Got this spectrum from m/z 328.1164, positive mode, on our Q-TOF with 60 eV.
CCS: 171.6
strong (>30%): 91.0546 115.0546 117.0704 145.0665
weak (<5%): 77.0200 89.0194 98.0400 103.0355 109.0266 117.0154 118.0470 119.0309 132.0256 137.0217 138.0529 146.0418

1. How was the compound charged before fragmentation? [M+H]+
2. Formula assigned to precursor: C16H17F3NO3+
3. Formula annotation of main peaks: 118.0470 C5H6F2N+; 117.0704 C9H9+; 115.0546 C9H7+; 109.0266 C4H4F3+; 91.0546 C7H7+
4. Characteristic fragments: 91.0546 = benzyl/tropylium
5. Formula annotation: C16H16F3NO3
6. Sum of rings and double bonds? 8
7. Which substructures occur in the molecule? carboxylic acid, amide, benzene ring, pyrrolidine, trifluoromethyl
8. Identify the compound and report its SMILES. O=C(c1ccc2c(c1)CCC2)N1CCC(C(=O)O)(C(F)(F)F)C1
9. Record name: 1-(2,3-dihydro-1H-indene-5-carbonyl)-3-(trifluoromethyl)pyrrolidine-3-carboxylic acid
